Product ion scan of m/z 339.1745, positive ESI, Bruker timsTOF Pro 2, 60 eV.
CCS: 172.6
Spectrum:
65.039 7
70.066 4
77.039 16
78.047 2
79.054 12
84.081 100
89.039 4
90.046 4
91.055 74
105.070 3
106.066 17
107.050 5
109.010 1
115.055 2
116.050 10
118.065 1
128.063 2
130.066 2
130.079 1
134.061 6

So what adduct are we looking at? [M+H]+. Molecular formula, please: C17H26N2O3S. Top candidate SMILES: CC(C)CC(=O)NCc1cccc(S(=O)(=O)N2CCCCC2)c1.
